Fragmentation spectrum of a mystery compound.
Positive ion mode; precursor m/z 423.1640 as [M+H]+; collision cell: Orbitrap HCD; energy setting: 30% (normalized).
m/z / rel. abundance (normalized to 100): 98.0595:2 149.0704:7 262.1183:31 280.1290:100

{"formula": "C20H21F3N4O3", "groups": "amide, benzene ring, morpholine, pyrazole, trifluoromethyl", "smiles": "O=C(Cn1nc(C(=O)N2CCOCC2)cc1C1CC1)Nc1cccc(C(F)(F)F)c1"}
